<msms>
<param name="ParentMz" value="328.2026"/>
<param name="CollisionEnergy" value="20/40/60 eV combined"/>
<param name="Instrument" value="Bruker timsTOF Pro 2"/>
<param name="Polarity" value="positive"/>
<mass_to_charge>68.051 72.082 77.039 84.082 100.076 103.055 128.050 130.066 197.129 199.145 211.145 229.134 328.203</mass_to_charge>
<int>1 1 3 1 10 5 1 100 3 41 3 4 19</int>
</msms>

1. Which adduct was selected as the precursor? [M+H]+
2. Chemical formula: C19H25N3O2
3. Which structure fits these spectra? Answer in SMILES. COC1CC(C(=O)N2CCCC2)N(Cc2cccc3cc[nH]c23)C1
